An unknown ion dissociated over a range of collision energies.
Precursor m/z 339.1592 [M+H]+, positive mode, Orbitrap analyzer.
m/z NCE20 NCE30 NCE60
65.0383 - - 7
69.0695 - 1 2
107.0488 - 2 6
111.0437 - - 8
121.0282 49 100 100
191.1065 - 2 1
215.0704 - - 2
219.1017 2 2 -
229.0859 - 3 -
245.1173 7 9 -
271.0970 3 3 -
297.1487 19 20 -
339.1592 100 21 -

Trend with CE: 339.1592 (C21H23O4+) dominant early, 121.0282 (C7H5O2+) dominant late.
FORMULA	C21H22O4
CLASS	Linear 1,3-diarylpropanoids
NP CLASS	Shikimates and Phenylpropanoids > Flavonoids > Chalcones
SMILES	C=C(C)C(C)c1cc(C=CC(=O)c2ccc(O)cc2)c(OC)cc1O
NAME	Licochalcone E
